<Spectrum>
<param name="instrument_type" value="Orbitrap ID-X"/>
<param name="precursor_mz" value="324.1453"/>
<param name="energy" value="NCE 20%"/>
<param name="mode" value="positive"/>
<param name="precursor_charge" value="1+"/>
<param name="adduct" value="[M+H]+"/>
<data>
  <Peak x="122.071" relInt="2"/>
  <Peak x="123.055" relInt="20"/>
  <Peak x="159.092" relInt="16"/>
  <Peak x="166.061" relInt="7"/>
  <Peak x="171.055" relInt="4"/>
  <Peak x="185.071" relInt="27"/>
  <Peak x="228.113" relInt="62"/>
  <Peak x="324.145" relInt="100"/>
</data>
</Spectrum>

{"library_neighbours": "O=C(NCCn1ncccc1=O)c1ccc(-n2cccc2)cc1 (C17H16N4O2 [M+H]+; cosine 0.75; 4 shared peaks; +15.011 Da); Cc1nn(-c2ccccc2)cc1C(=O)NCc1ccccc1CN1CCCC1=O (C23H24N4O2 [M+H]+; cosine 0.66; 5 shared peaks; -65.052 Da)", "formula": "C17H17N5O2", "rdbe": "12", "smiles": "Cn1nc(-c2ccccc2)cc1C(=O)NCCn1ncccc1=O"}
